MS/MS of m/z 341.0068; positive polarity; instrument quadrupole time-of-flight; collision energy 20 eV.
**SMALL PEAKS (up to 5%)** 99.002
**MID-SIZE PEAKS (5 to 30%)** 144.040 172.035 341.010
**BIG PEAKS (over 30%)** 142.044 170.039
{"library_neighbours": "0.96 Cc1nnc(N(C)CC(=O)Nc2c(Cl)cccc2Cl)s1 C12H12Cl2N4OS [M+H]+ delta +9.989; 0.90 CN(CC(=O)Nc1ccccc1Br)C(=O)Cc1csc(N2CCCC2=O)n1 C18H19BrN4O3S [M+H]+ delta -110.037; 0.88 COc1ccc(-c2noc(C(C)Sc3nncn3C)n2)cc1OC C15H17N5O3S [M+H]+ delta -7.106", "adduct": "[M+H]+", "formula": "C12H13BrN4OS", "precursor_ion": "C12H14BrN4OS+", "fragments": "170.039 C6H8N3OS+; 142.044 C5H8N3S+", "smiles": "Cc1nnc(N(C)CC(=O)Nc2ccccc2Br)s1", "name": "N-(2-bromophenyl)-2-[methyl(5-methyl-1,3,4-thiadiazol-2-yl)amino]acetamide"}
